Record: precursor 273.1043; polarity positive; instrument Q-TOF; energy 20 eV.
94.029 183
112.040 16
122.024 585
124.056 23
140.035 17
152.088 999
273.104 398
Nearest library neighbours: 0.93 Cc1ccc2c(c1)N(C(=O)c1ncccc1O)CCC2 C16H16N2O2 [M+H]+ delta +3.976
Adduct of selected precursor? [M+H]+
Monoisotopic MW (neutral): 272.0961
Possible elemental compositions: C15H13FN2O2 (+3.4 ppm), C8H10F2N8O (+9.0 ppm), C10H16N4O3S (+10.0 ppm); 30 CHNOPSFCl formulas within 10 ppm
What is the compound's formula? C15H13FN2O2
Major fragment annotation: 152.088 C9H11FN+; 122.024 C6H4NO2+
Any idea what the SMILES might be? O=C(c1ncccc1O)N1CCCc2cc(F)ccc21
Proper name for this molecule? 2-(6-fluoro-1,2,3,4-tetrahydroquinoline-1-carbonyl)pyridin-3-ol
